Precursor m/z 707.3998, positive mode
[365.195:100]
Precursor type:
[2M+Na]+
How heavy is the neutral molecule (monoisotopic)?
342.2056
Composition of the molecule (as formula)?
C19H26N4O2
Instrument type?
Bruker timsTOF Pro 2
Energy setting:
20 eV
CCS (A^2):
262.8
